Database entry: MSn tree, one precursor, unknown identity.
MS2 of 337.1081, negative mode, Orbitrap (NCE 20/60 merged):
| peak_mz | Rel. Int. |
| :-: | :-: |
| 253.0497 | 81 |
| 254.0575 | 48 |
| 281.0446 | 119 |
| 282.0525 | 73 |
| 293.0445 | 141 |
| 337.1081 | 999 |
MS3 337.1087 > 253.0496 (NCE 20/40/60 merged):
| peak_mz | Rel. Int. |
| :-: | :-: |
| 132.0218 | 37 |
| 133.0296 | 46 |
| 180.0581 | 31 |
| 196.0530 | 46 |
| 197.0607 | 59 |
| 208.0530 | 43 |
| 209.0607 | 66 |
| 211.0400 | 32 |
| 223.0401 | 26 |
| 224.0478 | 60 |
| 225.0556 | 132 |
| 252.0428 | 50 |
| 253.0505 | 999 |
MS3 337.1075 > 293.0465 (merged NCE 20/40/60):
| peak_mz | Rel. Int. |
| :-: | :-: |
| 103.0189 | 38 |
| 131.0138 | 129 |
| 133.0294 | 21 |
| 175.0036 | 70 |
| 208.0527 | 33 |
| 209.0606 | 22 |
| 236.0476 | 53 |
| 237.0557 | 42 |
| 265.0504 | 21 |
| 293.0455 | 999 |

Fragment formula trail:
C20H17O5- -(C5H8O)-> C15H9O4-
C20H17O5- -(C3H8)-> C17H9O5-
What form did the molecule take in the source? [M-H]-. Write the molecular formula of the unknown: C20H18O5. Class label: Phenylpropanoids and polyketides > Isoflavonoids. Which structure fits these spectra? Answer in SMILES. CC(C)=CCc1c(O)cc2occ(-c3ccc(O)cc3)c(=O)c2c1O. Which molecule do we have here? Wighteone. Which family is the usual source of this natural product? Fabaceae.
